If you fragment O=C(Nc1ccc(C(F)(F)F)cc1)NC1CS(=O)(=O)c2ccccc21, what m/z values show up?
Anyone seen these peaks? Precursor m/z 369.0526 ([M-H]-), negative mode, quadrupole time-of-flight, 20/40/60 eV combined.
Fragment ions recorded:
77.0404,0.05
118.0663,0.09
140.0319,0.02
144.0456,0.51
160.0381,0.91
182.0281,1.00
